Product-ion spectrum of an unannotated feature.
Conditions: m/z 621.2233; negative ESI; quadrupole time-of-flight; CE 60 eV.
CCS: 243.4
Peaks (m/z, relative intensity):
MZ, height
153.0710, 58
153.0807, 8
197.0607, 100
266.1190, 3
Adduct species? [2M-H]-. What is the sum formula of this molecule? C18H17NO4. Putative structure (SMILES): O=C(O)C1COCCN1C(=O)c1ccc(-c2ccccc2)cc1. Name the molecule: 4-{[1,1'-biphenyl]-4-carbonyl}morpholine-3-carboxylic acid.
